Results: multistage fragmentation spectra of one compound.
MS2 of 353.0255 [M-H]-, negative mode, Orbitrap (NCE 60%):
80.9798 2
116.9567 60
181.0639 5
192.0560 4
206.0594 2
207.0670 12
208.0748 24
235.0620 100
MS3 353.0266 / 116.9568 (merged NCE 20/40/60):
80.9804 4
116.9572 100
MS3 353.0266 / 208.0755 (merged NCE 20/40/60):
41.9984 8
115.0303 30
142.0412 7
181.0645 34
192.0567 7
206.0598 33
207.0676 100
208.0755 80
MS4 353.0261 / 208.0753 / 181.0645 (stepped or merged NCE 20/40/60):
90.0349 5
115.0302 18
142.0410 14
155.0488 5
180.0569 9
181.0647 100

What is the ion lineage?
C17H10ClN4OS-, minus C13H8N4O gives C4H2ClS-
C17H10ClN4OS-, minus C5H2ClOS gives C12H8N4-, minus CHN gives C11H7N3-
Formula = C17H11ClN4OS
Smiles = O=C(Nc1ccc(-c2nc3ccncc3[nH]2)cc1)c1cc(Cl)cs1
